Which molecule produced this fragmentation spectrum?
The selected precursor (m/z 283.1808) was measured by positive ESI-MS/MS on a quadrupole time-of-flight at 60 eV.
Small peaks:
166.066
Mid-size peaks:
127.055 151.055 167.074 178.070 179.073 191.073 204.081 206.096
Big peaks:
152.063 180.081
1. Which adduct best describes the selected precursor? [M+H]+
2. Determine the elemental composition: C18H22N2O
3. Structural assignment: CC(C)NCC(O)Cn1c2ccccc2c2ccccc21
